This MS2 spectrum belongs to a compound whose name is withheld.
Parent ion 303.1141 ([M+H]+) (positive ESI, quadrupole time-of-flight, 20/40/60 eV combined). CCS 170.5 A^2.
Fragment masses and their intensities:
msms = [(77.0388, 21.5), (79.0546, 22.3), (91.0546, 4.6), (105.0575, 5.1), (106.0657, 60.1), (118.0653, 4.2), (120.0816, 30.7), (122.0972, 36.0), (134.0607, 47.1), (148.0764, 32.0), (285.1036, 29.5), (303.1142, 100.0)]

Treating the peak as [M+H]+ leaves a neutral of 303.1141 - 1.0073 = 302.1068 Da.
Formula: C16H15FN2O3, +0.5 ppm, RDBE 10 (one of 51 candidates at 10 ppm).
Assigned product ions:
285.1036 C16H14FN2O2+, loss of water (H2O)
118.0653 C8H8N+, loss of C8H8FNO3
105.0575 C7H7N+, loss of C9H9FNO3
91.0546 C7H7+, loss of C9H9FN2O3
79.0546 C6H7+, loss of C10H9FN2O3
77.0388 C6H5+, loss of C10H11FN2O3; phenyl
Match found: C16H15FN2O3 / CN(C)c1cccc(C(=O)Nc2ccc(F)c(C(=O)O)c2)c1
